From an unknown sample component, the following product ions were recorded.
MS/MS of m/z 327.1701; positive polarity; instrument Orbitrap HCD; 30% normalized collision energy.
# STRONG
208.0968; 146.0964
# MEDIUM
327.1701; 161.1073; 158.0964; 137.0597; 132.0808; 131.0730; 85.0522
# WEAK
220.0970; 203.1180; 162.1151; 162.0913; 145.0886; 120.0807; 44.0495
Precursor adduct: [M+H]+. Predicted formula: C19H22N2O3. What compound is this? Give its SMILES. COc1cccc(OCC(=O)N2CCN(C)c3ccccc3C2)c1.
